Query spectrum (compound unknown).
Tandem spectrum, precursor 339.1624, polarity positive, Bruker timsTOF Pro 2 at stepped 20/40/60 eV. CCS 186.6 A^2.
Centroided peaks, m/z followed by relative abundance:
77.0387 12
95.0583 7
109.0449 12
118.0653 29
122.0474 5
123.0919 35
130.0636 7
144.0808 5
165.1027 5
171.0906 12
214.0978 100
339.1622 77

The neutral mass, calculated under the [M+H]+ assumption, is 339.1624 - 1.0073 = 338.1551 Da.
Filtering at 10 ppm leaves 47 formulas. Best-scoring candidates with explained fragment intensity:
C16H20F2N4O2 -0.9 ppm, 89%
C19H19FN4O +2.5 ppm, 89%
C9H17F3N10O +3.6 ppm, 89%
The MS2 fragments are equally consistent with C19H19FN4O and with C16H20F2N4O2; C19H19FN4O is the formula (+2.5 ppm, RDBE 12).
Here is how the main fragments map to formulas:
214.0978 C12H12N3O+, loss of C7H8FN
171.0906 C11H11N2+, loss of C8H9FN2O
123.0919 C7H11N2+, loss of C12H9FN2O
122.0474 C6H6N2O+, loss of C13H14FN2
118.0653 C8H8N+, loss of C11H12FN3O
109.0449 C7H6F+, loss of C12H14N4O; fluorobenzyl
77.0387 C6H5+, loss of C13H15FN4O; phenyl
Substructures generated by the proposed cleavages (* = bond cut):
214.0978 *C(=O)Nc1c(C)nn(-c2ccccc2)c1C
171.0906 *c1c(C)nn(-c2ccccc2)c1C
109.0449 *Cc1ccc(F)cc1
77.0387 *c1ccccc1
Verdict: 3-(3,5-dimethyl-1-phenyl-1H-pyrazol-4-yl)-1-[(4-fluorophenyl)methyl]urea, formula C19H19FN4O, SMILES O=C(NCc1ccc(F)cc1)Nc1c(C)nn(-c2ccccc2)c1C.
